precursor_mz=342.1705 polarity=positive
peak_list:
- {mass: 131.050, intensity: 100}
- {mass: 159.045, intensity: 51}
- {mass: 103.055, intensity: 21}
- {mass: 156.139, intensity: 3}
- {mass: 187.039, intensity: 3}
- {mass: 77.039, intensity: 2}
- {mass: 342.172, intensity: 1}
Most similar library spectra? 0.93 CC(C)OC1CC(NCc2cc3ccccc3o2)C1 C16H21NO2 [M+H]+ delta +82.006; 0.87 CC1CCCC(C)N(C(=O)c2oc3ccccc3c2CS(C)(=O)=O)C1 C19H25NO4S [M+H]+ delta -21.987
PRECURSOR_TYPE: [M+H]+
Possible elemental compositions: C14H29Cl2N3O2 (-1.3 ppm), C20H23NO4 (+1.5 ppm), C21H19N5 (-2.4 ppm), C13H28FN3O2S2 (+7.4 ppm); 41 CHNOPSFCl formulas within 10 ppm
What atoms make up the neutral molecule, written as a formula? C20H23NO4
Top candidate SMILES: Cc1c(C(=O)N2CCC(C3CCOC3)CC2)oc(=O)c2ccccc12
Proper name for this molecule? 4-methyl-3-[4-(oxolan-3-yl)piperidine-1-carbonyl]-1H-isochromen-1-one
MS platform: Bruker timsTOF Pro 2
Which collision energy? 40 eV
Collision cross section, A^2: 185.3
